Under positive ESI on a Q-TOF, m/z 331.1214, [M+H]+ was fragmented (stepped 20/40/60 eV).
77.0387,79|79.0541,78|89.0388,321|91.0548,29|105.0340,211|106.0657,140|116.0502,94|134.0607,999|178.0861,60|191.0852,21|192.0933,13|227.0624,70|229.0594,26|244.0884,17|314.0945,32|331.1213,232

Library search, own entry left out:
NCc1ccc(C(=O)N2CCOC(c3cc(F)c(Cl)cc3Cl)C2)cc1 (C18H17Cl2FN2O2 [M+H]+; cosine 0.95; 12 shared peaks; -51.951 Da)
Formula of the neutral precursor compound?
C18H19ClN2O2
Calculated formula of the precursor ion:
C18H20ClN2O2+
Anyone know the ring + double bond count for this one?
10
Propose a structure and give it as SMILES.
c1(C2CN(C(=O)c3ccc(CN)cc3)CCO2)ccccc1Cl
Which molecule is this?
1-{4-[2-(2-chlorophenyl)morpholine-4-carbonyl]phenyl}methanamine
